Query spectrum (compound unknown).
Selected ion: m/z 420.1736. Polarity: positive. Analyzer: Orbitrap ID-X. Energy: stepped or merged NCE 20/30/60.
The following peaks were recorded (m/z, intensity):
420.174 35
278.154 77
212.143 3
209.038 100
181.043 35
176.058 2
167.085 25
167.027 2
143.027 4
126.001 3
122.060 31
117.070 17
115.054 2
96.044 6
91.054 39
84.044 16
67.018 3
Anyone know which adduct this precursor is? [M+H]+
What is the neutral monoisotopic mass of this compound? 419.1667
Molecular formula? C24H25N3O2S
Which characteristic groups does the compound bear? amide; thioether; benzene ring; pyrimidine
Annotation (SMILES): Cc1cnc2n(c1=O)C(CC(=O)NCCC(c1ccccc1)c1ccccc1)CS2
